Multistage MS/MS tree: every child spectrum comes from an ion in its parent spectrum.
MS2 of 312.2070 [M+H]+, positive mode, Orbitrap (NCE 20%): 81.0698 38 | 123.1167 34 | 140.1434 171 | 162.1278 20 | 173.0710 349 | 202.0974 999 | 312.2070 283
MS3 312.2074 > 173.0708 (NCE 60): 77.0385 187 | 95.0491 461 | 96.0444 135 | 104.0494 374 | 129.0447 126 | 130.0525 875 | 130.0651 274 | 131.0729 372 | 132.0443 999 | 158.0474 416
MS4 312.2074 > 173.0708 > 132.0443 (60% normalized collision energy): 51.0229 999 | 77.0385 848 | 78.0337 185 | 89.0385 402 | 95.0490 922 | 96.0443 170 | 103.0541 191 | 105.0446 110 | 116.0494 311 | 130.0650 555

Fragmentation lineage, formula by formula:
C19H26N3O+ -(C9H17N)-> C10H9N2O+ -(C2H3N)-> C8H6NO+
Which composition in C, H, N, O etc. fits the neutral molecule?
C19H25N3O
Give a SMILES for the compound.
Cn1ccc2ccc(NC(=O)N3CC4CCCCCCC43)cc21
